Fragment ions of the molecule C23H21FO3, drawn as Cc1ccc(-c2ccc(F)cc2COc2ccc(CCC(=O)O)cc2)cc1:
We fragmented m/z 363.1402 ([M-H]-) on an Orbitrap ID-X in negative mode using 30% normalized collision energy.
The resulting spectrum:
mzs <- c(59.013, 108.021, 109.029, 119.050, 120.058, 121.066, 134.037, 135.045, 164.048, 165.055, 291.118, 363.139)
intensities <- c(8, 24, 7, 30, 100, 8, 12, 47, 11, 7, 14, 33)
assignment <- c("C2H3O2-", NA, NA, "C8H7O-", "C8H8O-", "C8H9O-", NA, "C8H7O2-", "C9H8O3-", "C9H9O3-", "C23H15-", "C23H20FO3-")
